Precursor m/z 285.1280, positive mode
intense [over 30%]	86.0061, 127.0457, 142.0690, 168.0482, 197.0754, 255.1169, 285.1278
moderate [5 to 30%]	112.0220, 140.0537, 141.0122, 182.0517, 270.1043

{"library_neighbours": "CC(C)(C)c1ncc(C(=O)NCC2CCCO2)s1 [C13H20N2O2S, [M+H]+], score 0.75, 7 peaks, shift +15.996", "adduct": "[M+H]+", "neutral_mass": "284.1195", "formula": "C13H20N2O3S", "precursor_ion": "C13H21N2O3S+", "fragments": "197.0754 C9H13N2OS+, 142.0690 C7H12NS+, 86.0061 C3H4NS+", "smiles": "CC(C)(C)c1ncc(C(=O)NCC2(CO)COC2)s1", "instrument": "Bruker timsTOF Pro 2", "collision_energy": "40 eV"}
